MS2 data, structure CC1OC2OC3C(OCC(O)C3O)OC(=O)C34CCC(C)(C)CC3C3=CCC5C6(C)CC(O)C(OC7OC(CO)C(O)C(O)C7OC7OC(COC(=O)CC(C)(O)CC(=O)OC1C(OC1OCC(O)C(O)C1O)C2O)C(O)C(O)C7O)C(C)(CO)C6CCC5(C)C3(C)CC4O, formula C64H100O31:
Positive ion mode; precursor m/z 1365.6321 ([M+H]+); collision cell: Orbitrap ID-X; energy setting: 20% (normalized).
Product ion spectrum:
m/z: 111.0442 Int.: 73; m/z: 127.0392 Int.: 73 C6H7O3+; m/z: 145.0498 Int.: 71 C6H9O4+; m/z: 163.0607 Int.: 67 C6H11O5+; m/z: 255.0877 Int.: 35
m/z: 271.0825 Int.: 80; m/z: 289.0937 Int.: 100; m/z: 307.1047 Int.: 72; m/z: 399.1311 Int.: 64; m/z: 417.1429 Int.: 40
m/z: 435.1526 Int.: 47
